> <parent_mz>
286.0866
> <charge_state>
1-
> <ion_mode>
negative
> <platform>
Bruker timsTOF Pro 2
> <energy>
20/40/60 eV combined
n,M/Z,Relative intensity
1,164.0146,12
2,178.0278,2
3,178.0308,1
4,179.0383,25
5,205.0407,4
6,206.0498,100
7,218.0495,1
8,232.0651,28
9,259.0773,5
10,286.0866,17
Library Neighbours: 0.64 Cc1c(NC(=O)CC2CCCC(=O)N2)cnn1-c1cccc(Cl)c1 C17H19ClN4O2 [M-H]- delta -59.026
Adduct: [M-H]-
Formula: C14H14ClN5
Smiles: Cc1c(NCc2ncc[nH]2)cnn1-c1cccc(Cl)c1
